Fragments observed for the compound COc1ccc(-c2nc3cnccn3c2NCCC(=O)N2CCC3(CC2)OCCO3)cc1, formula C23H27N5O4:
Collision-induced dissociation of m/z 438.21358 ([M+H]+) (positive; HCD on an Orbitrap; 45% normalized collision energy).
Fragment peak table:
strong (>30%): 214.09738 253.10838
medium (5-30%): 83.04895 198.11246 295.11896 438.21262
weak (<5%): 106.03979 142.04967 212.08176 240.10065 267.08774
